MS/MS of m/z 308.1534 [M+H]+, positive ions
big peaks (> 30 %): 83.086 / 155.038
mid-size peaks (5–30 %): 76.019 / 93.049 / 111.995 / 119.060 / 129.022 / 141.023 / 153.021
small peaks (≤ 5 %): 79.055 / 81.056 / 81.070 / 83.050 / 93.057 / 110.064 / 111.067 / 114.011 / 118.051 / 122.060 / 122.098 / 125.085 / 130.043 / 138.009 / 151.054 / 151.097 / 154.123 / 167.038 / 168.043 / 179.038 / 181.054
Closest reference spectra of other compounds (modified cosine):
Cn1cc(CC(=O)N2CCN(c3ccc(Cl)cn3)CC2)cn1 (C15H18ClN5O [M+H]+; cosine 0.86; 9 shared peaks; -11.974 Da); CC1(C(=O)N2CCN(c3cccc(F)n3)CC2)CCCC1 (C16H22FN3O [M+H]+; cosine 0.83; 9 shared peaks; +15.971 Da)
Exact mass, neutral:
307.1451
Candidate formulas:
C16H22ClN3O (+3.2 ppm), C9H19ClFN9 (+8.2 ppm), C17H17N5O (+9.2 ppm); 25 CHNOPSFCl formulas within 10 ppm
What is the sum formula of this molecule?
C16H22ClN3O
Fragment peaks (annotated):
155.038 C7H8ClN2+, 111.995 C5H3ClN+, 83.086 C6H11+
Suggested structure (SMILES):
CCC1(C(=O)N2CCN(c3ccc(Cl)cn3)CC2)CCC1
Which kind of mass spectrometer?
Bruker timsTOF Pro 2
CE:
60 eV
Collision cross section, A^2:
171.4
